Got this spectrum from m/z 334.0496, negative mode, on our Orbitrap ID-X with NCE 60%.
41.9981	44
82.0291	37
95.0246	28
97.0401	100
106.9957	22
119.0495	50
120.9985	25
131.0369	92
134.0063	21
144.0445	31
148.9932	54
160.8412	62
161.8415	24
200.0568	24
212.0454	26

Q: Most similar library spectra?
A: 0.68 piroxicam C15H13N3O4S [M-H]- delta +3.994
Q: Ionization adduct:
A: [M-H]-
Q: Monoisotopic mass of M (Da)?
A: 335.0576
Q: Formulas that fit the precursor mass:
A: C10H17F3NO4PS (+0.2 ppm), C14H13N3O5S (-2.1 ppm), C14H19ClFNOS2 (-3.5 ppm); 44 CHNOPSFCl formulas within 5 ppm
Q: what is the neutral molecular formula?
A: C14H13N3O5S
Q: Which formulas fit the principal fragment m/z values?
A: 148.9932 C7H3NOS-; 131.0369 C8H5NO-; 120.9985 C6H3NS-; 119.0495 C8H7O-; 97.0401 C4H5N2O-; 95.0246 C4H3N2O-; 82.0291 C4H4NO-; 41.9981 CNO-
Q: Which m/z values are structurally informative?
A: 41.9981 = cyanate
Q: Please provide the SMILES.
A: Cc1cc(NC(=O)C2=C(O)c3ccccc3S(=O)(=O)N2C)no1
Q: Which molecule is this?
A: isoxicam
